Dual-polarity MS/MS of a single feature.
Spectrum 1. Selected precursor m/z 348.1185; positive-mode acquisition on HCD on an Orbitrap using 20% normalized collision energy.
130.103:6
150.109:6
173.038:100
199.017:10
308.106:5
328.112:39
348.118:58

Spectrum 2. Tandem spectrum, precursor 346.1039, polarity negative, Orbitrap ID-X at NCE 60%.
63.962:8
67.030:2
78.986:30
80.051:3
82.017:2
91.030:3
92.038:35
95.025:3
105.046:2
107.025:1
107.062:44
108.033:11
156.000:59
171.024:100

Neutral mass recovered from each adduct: 347.1112 from 348.1185 as [M+H]+, 347.1112 from 346.1039 as [M-H]-.
Provide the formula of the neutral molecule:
C14H19F2N3O3S
Fragmentation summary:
from the [M-H]- precursor, 107.062 C6H7N2-, 92.038 C5H4N2-, 78.986 CH3O2S-, 63.962 O2S-
Which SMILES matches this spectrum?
CS(=O)(=O)c1ccnc(NC(=O)NCCC2CCC(F)(F)C2)c1
